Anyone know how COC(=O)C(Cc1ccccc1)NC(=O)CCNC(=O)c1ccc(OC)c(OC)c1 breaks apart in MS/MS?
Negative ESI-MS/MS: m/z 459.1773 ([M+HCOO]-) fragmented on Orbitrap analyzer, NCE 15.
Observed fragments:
Peak;Product m/z;INTENSITY;label
1;44.9976;161;CHO2-
2;180.0652;150;
3;200.0701;153;
4;381.1433;999;
5;413.1825;424;
